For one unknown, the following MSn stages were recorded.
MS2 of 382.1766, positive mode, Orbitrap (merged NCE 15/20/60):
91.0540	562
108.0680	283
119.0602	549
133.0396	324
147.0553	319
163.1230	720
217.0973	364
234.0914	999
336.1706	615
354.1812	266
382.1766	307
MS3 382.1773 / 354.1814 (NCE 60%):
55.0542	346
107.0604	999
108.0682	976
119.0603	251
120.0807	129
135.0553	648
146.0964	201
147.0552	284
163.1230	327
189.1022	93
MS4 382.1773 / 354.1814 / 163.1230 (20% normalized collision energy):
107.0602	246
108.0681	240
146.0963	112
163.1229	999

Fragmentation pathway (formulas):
C21H24N3O4+, minus CO gives C20H24N3O3+, minus C10H9NO3 gives C10H15N2+
Which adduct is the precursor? [M+H]+. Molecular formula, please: C21H23N3O4. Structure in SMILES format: CC(C)C1C(=O)Nc2ccccc2N1C(=O)NC(Cc1ccccc1)C(=O)O.
